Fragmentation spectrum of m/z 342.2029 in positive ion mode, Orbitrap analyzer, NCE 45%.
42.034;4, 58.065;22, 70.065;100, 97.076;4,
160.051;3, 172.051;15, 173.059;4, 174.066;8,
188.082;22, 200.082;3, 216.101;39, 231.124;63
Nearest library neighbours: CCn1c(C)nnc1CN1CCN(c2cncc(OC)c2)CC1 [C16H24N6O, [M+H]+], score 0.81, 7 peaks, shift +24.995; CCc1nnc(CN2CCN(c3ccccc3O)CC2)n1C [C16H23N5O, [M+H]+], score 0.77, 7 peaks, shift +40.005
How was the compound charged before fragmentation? [M+H]+
Candidate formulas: C22H25F2N (+0.3 ppm), C16H27N3O5 (+1.6 ppm), C17H23N7O (-2.3 ppm), C11H28ClN7O3 (+4.1 ppm); 16 CHNOPSFCl formulas within 5 ppm
Which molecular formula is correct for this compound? C17H23N7O
Assign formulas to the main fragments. 231.124 C12H15N4O+, 216.101 C11H12N4O+, 188.082 C10H10N3O+, 174.066 C9H8N3O+, 172.051 C9H6N3O+, 97.076 C5H9N2+, 70.065 C4H8N+, 58.065 C3H8N+
Candidate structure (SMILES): CC(C)c1n[nH]c(CN2CCN(c3cccc4[nH]c(=O)[nH]c34)CC2)n1
